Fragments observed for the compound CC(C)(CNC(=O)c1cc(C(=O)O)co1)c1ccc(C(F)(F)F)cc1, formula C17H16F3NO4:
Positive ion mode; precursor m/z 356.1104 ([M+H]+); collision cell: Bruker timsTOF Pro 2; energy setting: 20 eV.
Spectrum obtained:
strong (>30%): 156.030 [C6H6NO4+] 316.098 [C17H15FNO4+] 356.111 [C17H17F3NO4+]
medium (5-30%): 139.003 [C6H3O4+] 159.042 168.030 [C7H6NO4+] 296.092 [C17H14NO4+] 336.105 [C17H16F2NO4+]
CCS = 181.4
